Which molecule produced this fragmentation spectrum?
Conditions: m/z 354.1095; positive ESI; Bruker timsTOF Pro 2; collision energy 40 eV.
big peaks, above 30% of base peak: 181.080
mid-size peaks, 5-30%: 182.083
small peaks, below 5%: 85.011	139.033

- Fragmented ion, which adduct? [M+H]+
- Anyone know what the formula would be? C16H17F2N3O2S
- 2D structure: O=C(NCCc1csc(N2CCCC2)n1)c1c(F)ccc(O)c1F
